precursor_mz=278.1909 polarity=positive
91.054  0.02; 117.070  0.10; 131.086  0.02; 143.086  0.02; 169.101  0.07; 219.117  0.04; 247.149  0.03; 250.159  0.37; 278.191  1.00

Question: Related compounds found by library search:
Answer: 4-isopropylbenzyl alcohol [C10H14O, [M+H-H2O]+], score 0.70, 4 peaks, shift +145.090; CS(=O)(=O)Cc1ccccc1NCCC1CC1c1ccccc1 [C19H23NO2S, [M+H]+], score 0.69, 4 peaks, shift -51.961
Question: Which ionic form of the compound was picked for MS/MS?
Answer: [M+H]+
Question: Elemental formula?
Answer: C20H23N
Question: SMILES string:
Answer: c1cccc2c1C1CCC2(CCCNC)c2ccccc21
Question: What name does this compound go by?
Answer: maprotiline
Question: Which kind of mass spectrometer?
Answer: Orbitrap ID-X
Question: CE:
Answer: 20% (normalized)
